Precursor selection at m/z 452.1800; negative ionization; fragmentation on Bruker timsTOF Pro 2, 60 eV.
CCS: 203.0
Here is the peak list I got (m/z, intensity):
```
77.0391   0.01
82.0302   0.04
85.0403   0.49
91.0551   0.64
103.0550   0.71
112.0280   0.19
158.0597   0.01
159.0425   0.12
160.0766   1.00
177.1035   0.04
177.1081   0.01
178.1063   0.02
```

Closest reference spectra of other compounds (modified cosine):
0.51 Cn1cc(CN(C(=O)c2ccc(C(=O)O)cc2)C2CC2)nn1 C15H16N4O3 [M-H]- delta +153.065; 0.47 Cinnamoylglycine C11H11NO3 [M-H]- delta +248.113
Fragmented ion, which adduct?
[M+HCOO]-
Possible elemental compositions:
C21H24F3N3O2 (-0.6 ppm), C16H22FN9O3 (-2.9 ppm), C18H25N5O6 (+3.2 ppm), C16H30F4NO4P (-7.5 ppm), C18H28ClF2N3O3 (+7.5 ppm); 106 CHNOPSFCl formulas within 10 ppm
Which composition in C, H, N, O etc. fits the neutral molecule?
C21H24F3N3O2
Which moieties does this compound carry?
amide; urea; benzene ring; trifluoromethyl
Report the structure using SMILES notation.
CNC(=O)C(Cc1ccccc1)NC(=O)NC(C)Cc1ccc(C(F)(F)F)cc1
